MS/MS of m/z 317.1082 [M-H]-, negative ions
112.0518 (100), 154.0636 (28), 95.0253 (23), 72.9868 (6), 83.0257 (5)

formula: C15H18N4O2S
smiles: CC(=O)NCCC(=O)Nc1nnc(Cc2ccc(C)cc2)s1
name: 3-acetamido-N-{5-[(4-methylphenyl)methyl]-1,3,4-thiadiazol-2-yl}propanamide
instrument: Bruker timsTOF Pro 2
collision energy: 60 eV
ccs: 185.8
